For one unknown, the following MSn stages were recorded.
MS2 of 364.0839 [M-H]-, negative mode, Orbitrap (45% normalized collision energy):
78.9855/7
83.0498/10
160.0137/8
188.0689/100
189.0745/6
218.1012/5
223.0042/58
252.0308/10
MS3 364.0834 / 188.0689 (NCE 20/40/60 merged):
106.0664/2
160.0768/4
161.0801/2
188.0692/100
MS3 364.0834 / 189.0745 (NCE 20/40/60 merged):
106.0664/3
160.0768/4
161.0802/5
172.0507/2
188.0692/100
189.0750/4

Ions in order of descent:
C15H17F3NO4S-, minus C6H8O4S gives C9H9F3N-
1. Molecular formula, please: C15H18F3NO4S
2. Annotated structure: CS(=O)(=O)c1cc(CNC(=O)C2(O)CCCC2)cc(C(F)(F)F)c1
